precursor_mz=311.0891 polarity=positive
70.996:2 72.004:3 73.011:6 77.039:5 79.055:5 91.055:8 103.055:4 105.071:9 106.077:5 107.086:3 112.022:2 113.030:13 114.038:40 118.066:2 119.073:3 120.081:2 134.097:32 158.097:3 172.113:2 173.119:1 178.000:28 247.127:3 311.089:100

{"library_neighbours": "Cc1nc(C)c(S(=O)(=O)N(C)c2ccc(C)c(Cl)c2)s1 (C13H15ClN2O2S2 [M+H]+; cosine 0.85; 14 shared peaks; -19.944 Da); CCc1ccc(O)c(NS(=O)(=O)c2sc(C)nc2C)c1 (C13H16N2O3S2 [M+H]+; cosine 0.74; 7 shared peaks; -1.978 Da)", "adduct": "[M+H]+", "candidate_formulas": "C10H19Cl2F3N2O (-2.7 ppm), C14H18N2O2S2 (+2.8 ppm), C12H15N4O4P (-4.1 ppm), C10H18ClF3O5 (+7.5 ppm); 66 CHNOPSFCl formulas within 10 ppm", "formula": "C14H18N2O2S2", "fragments": "178.000 C5H8NO2S2+, 134.097 C9H12N+, 114.038 C5H8NS+", "smiles": "Cc1cc(C)cc(N(C)S(=O)(=O)c2sc(C)nc2C)c1", "instrument": "Bruker timsTOF Pro 2", "collision_energy": "20/40/60 eV combined", "ccs": "170.6"}
